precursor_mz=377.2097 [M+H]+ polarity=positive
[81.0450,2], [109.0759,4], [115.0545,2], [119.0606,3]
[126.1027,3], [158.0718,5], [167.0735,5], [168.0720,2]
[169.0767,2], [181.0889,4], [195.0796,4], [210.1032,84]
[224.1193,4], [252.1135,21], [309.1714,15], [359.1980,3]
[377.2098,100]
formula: C21H24N6O
fragments: 309.1714 C18H21N4O+; 252.1135 C15H14N3O+; 224.1193 C14H14N3+; 210.1032 C13H12N3+; 109.0759 C6H9N2+
rdbe: 13
groups: amide, benzene ring, pyrazole, pyrimidine
smiles: Cc1nc2c3ccccc3nn2c(C)c1CCC(=O)NC(C)Cn1cccn1
instrument: Bruker timsTOF Pro 2
collision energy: stepped 20/40/60 eV
ccs: 183.2
